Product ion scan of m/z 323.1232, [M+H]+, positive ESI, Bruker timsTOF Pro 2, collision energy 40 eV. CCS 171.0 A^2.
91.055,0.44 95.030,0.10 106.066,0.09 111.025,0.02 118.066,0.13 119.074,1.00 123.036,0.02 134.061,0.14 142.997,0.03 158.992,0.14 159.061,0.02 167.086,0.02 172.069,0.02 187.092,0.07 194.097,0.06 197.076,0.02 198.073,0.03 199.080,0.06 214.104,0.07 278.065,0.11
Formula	C16H19FN2O2S
Fragments	278.065 C14H13FNO2S+; 158.992 C6H4FO2S+; 95.030 C6H4F+
Smiles	Cc1ccc(CN(C)C)cc1NS(=O)(=O)c1ccccc1F
